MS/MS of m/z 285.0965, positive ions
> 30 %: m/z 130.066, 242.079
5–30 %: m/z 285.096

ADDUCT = [M+H]+
CANDIDATE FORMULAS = C12H11F3N4O (+2.6 ppm), C10H8N10O (+3.4 ppm), C17H16O2S (+7.5 ppm), C8H18Cl2N6O (-9.5 ppm); 34 CHNOPSFCl formulas within 10 ppm
FORMULA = C12H11F3N4O
SMILES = c1ccccc1C=Cc1nnnn1CC(O)C(F)(F)F
INSTRUMENT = Bruker timsTOF Pro 2
COLLISION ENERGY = 20 eV
CCS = 161.0
